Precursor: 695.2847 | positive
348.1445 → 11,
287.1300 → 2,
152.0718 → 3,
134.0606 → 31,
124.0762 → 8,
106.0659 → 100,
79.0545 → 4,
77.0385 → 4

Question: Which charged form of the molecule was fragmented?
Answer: [2M+H]+
Question: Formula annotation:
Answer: C19H17N5O2
Question: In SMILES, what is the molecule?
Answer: Cc1ccc(-c2nc(-c3cccc(-n4c(C)c[nH]c4=O)c3)no2)nc1C
Question: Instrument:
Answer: Bruker timsTOF Pro 2
Question: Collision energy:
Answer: 60 eV
Question: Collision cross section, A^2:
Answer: 261.8
